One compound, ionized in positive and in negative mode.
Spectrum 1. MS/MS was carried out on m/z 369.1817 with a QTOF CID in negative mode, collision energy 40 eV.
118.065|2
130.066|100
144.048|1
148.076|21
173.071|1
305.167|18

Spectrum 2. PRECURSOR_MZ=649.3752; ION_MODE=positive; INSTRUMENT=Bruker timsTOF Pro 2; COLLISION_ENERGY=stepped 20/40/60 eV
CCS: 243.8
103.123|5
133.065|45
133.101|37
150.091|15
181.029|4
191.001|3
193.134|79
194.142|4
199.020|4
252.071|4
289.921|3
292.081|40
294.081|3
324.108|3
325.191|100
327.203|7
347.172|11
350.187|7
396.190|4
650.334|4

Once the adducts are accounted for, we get 324.1835 from 369.1817 as [M+HCOO]-; 324.1840 from 649.3752 as [2M+H]+.
- From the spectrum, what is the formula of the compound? C20H24N2O2
- Note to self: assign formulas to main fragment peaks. from the [M+HCOO]- precursor, 305.167 C20H21N2O-; 148.076 C9H10NO-; 130.066 C9H8N-
- Tentative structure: Cc1ccc(CCNC(=O)NC2c3ccccc3CC2O)c(C)c1
- Structure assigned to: 1-[2-(2,4-dimethylphenyl)ethyl]-3-[(1S,2R)-2-hydroxy-2,3-dihydro-1H-inden-1-yl]urea
